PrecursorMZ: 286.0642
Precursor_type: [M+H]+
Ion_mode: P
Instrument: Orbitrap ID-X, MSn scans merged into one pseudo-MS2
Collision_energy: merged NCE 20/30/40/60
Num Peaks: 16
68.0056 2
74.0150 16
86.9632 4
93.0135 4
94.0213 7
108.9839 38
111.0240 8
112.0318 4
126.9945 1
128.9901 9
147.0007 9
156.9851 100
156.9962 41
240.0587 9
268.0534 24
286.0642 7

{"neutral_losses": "H2O (water) to 268.0534", "formula": "C13H13ClFNO3", "smiles": "c1cc(Cl)cc(C(=O)N2CCCC(C(=O)O)C2)c1F"}
